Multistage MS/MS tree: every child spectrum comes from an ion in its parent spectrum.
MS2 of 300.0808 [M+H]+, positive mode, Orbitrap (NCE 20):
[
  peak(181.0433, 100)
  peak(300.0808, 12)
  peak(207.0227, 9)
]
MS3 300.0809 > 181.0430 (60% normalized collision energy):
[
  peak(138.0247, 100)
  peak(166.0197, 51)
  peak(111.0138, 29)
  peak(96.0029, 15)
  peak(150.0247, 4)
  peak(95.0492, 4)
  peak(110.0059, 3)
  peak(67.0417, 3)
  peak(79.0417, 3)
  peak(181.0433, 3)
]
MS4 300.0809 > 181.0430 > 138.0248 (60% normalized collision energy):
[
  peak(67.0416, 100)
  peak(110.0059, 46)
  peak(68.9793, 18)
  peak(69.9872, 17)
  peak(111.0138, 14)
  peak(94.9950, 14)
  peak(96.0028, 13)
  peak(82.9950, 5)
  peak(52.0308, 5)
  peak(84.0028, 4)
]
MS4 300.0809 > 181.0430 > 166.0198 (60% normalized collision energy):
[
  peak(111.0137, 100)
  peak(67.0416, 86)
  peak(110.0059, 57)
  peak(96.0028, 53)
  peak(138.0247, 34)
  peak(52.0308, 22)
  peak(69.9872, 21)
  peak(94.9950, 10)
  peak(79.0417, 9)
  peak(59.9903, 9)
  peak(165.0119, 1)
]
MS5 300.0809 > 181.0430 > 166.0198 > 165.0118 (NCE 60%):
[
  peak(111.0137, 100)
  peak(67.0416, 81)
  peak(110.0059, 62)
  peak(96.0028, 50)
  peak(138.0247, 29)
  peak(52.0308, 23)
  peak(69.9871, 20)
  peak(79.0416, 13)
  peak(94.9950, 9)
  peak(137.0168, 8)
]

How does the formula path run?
C15H14N3O2S+ -(C7H5NO)-> C8H9N2OS+ -(C2H3O)-> C6H6N2S+
C15H14N3O2S+ -(C7H5NO)-> C8H9N2OS+ -(CH3)-> C7H6N2OS+ -(H)-> C7H5N2OS+
Formula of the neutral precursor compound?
C15H13N3O2S
Compound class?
Benzene and substituted derivatives / N-phenylureas
SMILES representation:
COc1ccc2nc(NC(=O)Nc3ccccc3)sc2c1
Exam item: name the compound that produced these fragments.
Frentizole
